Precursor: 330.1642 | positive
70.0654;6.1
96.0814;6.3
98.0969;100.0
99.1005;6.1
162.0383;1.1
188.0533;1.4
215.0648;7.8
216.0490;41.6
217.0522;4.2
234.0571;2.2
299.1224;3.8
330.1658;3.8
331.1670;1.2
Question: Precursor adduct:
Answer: [M+H]+
Question: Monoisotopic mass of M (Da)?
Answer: 329.1562
Question: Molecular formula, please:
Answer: C18H23N3OS
Question: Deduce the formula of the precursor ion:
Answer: C18H24N3OS+
Question: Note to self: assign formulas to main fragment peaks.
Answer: 299.1224 C17H19N2OS+, 216.0490 C12H10NOS+, 215.0648 C12H11N2S+, 98.0969 C6H12N+, 96.0814 C6H10N+, 70.0654 C4H8N+
Question: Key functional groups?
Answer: amide, tertiary amine, benzene ring, piperidine, thiazole
Question: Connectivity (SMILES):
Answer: c1ccccc1CCc1nc(C(=O)NC2CCN(C)CC2)cs1
Question: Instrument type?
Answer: Bruker timsTOF Pro 2
Question: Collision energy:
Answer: 40 eV
Question: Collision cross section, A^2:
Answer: 182.6
